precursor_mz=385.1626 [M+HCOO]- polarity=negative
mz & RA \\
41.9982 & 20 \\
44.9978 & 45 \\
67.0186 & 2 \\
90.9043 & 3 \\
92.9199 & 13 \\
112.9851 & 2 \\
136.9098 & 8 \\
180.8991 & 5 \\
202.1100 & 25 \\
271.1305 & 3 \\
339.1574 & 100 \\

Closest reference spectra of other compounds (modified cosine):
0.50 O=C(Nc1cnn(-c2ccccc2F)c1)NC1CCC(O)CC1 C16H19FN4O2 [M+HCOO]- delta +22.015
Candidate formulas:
C13H25FN2O7 (-0.5 ppm), C17H20N6O2 (-1.1 ppm), C15H30FO3PS (+2.0 ppm); 24 CHNOPSFCl formulas within 5 ppm
Assigned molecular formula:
C17H20N6O2
Assign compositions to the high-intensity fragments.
339.1574 C17H19N6O2-; 202.1100 C10H12N5-; 41.9982 CNO-
Can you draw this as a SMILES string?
Cc1cc(C)n(-c2cc(NCCNC(=O)c3ccco3)nc(C)n2)n1
Instrument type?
Orbitrap ID-X, MSn scans merged into one pseudo-MS2
Which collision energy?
merged NCE 15/20/40/60
